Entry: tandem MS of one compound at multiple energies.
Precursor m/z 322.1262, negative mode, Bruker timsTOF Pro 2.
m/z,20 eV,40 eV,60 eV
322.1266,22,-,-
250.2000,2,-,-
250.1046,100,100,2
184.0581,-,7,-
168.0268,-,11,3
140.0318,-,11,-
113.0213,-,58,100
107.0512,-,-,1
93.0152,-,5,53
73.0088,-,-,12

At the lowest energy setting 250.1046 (C14H14F2NO-) is the base peak; at the highest, 113.0213 (C6H3F2-) is.
Adduct	[M-H]-
Fragments	250.1046 C14H14F2NO-; 168.0268 C8H4F2NO-; 140.0318 C7H4F2N-; 113.0213 C6H3F2-; 73.0088 C6H-
Formula	C17H19F2NO3
Smiles	O=C(O)CCN(Cc1ccc(F)c(F)c1)C(=O)C1C2CCCC21
Name	3-(1-{bicyclo[3.1.0]hexan-6-yl}-N-[(3,4-difluorophenyl)methyl]formamido)propanoic acid
